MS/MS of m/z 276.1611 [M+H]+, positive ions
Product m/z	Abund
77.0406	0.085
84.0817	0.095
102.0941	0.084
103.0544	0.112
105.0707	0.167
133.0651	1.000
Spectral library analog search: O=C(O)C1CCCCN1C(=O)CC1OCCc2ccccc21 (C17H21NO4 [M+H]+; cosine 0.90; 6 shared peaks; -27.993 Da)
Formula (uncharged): C16H21NO3
Indicative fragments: 77.0406 = phenyl
Structure, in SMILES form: O=C(CC1CCOc2ccccc21)N1CCCC1CO
Instrument: Bruker timsTOF Pro 2
CE: 40 eV
Collision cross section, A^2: 159.6
